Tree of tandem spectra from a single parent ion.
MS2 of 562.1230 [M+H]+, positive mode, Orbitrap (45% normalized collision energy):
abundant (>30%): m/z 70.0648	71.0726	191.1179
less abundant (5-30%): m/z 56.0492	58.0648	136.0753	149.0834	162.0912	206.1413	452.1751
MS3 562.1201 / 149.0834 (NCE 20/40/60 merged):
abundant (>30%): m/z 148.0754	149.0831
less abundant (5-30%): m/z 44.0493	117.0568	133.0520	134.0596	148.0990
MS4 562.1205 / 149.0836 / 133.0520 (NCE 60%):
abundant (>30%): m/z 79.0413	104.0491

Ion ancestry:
C23H29BrN7O3S+, minus C14H18BrN6O2S gives C9H11NO+, minus CH4 gives C8H7NO+
Neutral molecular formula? C23H28BrN7O3S. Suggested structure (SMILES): CNS(=O)(=O)c1ccccc1Nc1nc(Nc2ccc(N3CCN(C)CC3)cc2OC)ncc1Br. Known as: ALK inhibitor 1.
